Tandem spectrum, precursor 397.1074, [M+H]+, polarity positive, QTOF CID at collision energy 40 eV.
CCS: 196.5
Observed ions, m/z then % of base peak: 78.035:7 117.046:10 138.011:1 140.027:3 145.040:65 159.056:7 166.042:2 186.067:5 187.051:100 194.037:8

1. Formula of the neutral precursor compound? C20H17ClN4O3
2. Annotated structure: Cc1onc(-c2ccccn2)c1C(=O)NC1CCN(c2ccc(Cl)cc2)C1=O
